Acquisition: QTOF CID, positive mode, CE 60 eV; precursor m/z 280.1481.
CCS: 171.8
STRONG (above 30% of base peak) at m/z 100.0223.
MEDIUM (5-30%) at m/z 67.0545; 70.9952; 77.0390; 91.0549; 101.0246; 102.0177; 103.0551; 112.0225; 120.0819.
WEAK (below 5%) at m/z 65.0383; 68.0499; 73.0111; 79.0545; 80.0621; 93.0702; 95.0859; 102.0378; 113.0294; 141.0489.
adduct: [M+H]+
neutral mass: 279.1405
formula: C14H21N3OS
fragments: 112.0225 C5H6NS+; 100.0223 C4H6NS+; 77.0390 C6H5+
smiles: Cc1ncc(CN(C)C(=O)NC(C2CC2)C2CC2)s1
